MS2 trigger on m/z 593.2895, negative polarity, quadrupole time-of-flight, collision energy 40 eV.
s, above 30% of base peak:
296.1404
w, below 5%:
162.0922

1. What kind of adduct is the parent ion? [2M-H]-
2. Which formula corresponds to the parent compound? C17H19N3O2
3. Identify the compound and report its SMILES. Cc1ccccc1CCC(=O)N1CCc2nc[nH]c(=O)c2C1
4. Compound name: 6-[3-(2-methylphenyl)propanoyl]-3H,4H,5H,6H,7H,8H-pyrido[4,3-d]pyrimidin-4-one
